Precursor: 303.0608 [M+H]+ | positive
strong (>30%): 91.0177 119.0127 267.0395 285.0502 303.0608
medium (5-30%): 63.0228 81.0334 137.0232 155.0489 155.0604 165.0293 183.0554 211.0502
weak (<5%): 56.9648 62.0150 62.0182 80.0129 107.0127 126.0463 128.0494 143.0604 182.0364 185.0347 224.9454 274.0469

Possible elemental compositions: C12H12F2N2O3S (-0.5 ppm), C14H10N2O6 (-1.2 ppm), C9H11ClN6O4 (+1.6 ppm), C15H11FN2O2S (+3.3 ppm); 30 CHNOPSFCl formulas within 5 ppm
Candidate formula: C14H10N2O6
Molecular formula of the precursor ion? C14H11N2O6+
Identify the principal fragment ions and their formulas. 285.0502 C14H9N2O5+, 119.0127 C7H3O2+, 91.0177 C6H3O+
Detected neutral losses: H2O (water) to 285.0502
Can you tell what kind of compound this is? Organoheterocyclic compounds / Azobenzenes
Enter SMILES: O=C(O)c1cc(N=Nc2ccc(O)c(C(=O)O)c2)ccc1O
Give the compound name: Olsalazine
Instrument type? Orbitrap ID-X, MSn scans merged into one pseudo-MS2
Energy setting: stepped or merged NCE 20/30/40/45/60
